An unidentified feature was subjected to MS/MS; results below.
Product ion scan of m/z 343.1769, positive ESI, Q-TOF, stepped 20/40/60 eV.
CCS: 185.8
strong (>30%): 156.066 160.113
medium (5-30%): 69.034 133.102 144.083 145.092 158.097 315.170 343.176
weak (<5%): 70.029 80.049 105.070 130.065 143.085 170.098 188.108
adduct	[M+H]+
formula	C18H22N4O3
smiles	Cc1cc(C)c2c(c1)CN(C(=O)c1cn(C3COCC3O)nn1)CC2
